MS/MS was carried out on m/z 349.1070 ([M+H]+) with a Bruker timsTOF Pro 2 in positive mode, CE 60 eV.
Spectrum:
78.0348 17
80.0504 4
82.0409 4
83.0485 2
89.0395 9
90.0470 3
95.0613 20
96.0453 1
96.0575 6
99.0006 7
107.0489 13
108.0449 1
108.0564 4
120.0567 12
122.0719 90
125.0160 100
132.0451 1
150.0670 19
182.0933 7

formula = C16H17ClN4O3
smiles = COC(=O)C1CCc2nnc(C(=O)NCc3ccc(Cl)cc3)n2C1
